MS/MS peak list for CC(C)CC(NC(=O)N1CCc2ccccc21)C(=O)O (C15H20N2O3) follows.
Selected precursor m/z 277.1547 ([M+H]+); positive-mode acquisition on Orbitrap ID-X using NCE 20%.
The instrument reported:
86.0963 231 C5H12N+
120.0808 31 C8H10N+
146.0600 999 C9H8NO+
231.1494 616 C14H19N2O+
259.1441 30 C15H19N2O2+
277.1550 63 C15H21N2O3+
